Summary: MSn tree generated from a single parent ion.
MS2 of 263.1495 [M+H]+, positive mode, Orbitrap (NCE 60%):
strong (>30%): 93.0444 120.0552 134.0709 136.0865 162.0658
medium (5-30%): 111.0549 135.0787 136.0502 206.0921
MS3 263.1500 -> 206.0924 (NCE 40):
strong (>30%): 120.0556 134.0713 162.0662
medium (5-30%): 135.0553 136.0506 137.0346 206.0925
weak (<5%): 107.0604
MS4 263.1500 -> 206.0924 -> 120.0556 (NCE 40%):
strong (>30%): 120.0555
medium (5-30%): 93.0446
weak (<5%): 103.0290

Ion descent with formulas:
C13H19N4O2+ -(C3H7N)-> C10H12N3O2+ -(C4H6O2)-> C6H6N3+
- What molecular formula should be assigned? C13H18N4O2
- SMILES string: O=C(Nc1cccnc1N1CCOCC1)NC1CC1
- So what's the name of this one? 3-cyclopropyl-1-[2-(morpholin-4-yl)pyridin-3-yl]urea
